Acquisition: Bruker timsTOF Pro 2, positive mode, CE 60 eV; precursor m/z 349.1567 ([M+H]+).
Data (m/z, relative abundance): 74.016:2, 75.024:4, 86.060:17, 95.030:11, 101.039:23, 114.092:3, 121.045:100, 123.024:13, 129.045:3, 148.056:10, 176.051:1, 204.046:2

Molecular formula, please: C18H21FN2O4. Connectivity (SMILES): COCCC1COCCN1C(=O)Cc1coc(-c2ccc(F)cc2)n1. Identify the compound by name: 2-[2-(4-fluorophenyl)-1,3-oxazol-4-yl]-1-[3-(2-methoxyethyl)morpholin-4-yl]ethan-1-one.
